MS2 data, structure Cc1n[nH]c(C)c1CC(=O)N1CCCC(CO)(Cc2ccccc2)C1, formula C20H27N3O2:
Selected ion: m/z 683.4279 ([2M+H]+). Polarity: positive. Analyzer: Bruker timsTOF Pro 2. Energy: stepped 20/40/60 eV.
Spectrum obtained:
{"mzs": [109.0765, 188.1442, 206.1553, 324.2072, 342.2190],
 "intensities": [3, 5, 9, 2, 100],
 "annotation": ["C6H9N2+", "C13H18N+", "C13H20NO+", "C20H26N3O+", "C20H28N3O2+"]}
Collision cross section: 266.1
